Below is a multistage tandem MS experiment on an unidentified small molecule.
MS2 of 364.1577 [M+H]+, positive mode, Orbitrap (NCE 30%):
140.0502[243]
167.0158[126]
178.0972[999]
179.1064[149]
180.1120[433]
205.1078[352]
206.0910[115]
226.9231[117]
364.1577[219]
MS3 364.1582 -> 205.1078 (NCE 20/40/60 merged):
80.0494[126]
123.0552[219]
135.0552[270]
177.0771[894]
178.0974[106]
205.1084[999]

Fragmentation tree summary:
C17H20F2N5O2+ -(C7H7F2NO)-> C10H13N4O+
- Which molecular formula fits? C17H19F2N5O2
- Proposed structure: CCn1nc2c(cc1=O)CN(C(=O)NC(C)c1c(F)cncc1F)CC2
